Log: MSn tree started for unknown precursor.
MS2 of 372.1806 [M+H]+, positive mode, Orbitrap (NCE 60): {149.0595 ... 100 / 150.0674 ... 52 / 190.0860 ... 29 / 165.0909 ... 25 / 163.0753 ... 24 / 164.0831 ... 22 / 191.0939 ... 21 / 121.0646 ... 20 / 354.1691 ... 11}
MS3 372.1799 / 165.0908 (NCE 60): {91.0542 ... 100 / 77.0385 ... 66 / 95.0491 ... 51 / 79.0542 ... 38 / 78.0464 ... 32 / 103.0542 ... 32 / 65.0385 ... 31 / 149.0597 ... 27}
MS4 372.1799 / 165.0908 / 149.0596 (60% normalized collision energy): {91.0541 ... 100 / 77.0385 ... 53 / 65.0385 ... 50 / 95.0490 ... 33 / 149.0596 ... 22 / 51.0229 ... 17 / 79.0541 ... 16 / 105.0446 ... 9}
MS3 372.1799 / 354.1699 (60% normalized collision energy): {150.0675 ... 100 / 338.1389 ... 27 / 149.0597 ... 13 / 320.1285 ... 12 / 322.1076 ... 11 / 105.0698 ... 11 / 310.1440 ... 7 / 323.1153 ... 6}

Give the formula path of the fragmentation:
C21H26NO5+, minus C11H13NO3 gives C10H13O2+, minus CH4 gives C9H9O2+
C21H26NO5+, minus H2O gives C21H24NO4+
Question: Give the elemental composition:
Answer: C21H25NO5
Question: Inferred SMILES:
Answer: COc1cc2c(cc1OC)C1Cc3ccc(OC)c(OC)c3C[N+]1([O-])CC2
Question: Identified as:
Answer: Corynoxidine
